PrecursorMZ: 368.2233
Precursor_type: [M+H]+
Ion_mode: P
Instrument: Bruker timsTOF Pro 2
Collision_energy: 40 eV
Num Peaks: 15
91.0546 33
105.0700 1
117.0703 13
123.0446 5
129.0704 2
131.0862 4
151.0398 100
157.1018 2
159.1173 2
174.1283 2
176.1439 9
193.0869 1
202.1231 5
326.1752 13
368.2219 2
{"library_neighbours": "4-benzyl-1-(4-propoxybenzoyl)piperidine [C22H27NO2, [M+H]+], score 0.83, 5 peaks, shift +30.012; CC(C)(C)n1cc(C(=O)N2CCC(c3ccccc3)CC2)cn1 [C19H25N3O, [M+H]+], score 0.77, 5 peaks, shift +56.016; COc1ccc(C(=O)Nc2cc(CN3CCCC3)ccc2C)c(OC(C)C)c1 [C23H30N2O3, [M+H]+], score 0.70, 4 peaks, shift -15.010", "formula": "C23H29NO3", "smiles": "COc1cc(C(=O)N2CCC(Cc3ccccc3)CC2)ccc1OC(C)C"}
